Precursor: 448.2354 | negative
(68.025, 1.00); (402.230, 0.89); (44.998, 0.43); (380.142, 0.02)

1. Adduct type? [M+HCOO]-
2. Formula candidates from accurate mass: C24H29N5O (0.0 ppm), C17H35F2NO7 (-2.4 ppm), C14H35FN5O5P (+3.0 ppm), C23H33NO5 (+3.3 ppm), C23H34ClN3O (-4.6 ppm); 24 CHNOPSFCl formulas within 5 ppm
3. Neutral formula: C24H29N5O
4. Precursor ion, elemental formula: C25H30N5O3-
5. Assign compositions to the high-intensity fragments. 402.230 C24H28N5O-; 68.025 C2H2N3-
6. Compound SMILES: CC1CCN(C(CNC(=O)c2ccccc2Cn2cncn2)c2ccccc2)CC1
7. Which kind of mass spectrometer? Orbitrap ID-X
8. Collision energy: NCE 20
